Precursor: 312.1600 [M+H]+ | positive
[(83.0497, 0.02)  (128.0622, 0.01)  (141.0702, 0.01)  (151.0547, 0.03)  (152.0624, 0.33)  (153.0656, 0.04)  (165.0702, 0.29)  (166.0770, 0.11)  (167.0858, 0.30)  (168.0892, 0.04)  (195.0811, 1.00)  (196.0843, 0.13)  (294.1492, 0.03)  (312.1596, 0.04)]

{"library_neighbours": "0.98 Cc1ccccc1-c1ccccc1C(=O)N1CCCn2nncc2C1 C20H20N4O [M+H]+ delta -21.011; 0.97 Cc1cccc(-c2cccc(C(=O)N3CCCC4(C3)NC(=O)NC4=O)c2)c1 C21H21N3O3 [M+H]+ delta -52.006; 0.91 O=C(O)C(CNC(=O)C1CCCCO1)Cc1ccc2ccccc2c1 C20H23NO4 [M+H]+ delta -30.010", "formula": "C19H21NO3", "fragments": "195.0811 C14H11O+, 167.0858 C13H11+, 152.0624 C12H8+", "smiles": "Cc1ccccc1-c1ccccc1C(=O)NC1CCOCC1O", "instrument": "Bruker timsTOF Pro 2", "collision_energy": "20/40/60 eV combined", "ccs": "170.1"}
